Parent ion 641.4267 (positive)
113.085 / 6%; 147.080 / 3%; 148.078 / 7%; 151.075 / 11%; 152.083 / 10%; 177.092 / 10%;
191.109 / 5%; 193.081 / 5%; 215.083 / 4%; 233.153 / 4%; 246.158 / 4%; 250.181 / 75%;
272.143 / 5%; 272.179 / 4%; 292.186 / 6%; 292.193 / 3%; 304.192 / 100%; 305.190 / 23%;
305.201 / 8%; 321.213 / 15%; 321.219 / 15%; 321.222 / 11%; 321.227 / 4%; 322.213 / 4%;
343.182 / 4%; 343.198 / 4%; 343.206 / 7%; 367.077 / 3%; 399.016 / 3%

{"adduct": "[2M+H]+", "formula": "C18H28N2O3", "fragments": "321.219 C18H29N2O3+, 304.192 C18H26NO3+, 250.181 C15H24NO2+, 177.092 C11H13O2+, 151.075 C9H11O2+", "smiles": "COc1ccc(CCC2CCCCN2C(=O)CCN)cc1OC", "instrument": "Bruker timsTOF Pro 2", "collision_energy": "60 eV", "ccs": "249.8"}
